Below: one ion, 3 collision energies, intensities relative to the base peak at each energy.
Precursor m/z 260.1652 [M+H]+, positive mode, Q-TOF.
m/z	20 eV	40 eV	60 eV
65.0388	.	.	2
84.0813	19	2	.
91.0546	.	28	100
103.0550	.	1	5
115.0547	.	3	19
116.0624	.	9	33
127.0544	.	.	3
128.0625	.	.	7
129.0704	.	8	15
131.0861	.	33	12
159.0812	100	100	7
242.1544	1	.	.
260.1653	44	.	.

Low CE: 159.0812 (C11H11O+) most intense. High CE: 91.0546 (C7H7+) most intense.
Fragments	159.0812 C11H11O+; 131.0861 C10H11+; 129.0704 C10H9+; 116.0624 C9H8+; 115.0547 C9H7+; 91.0546 C7H7+; 84.0813 C5H10N+
Formula	C16H21NO2
Smiles	c1cc(C(=O)N2CCCC2CO)cc2c1CCCC2
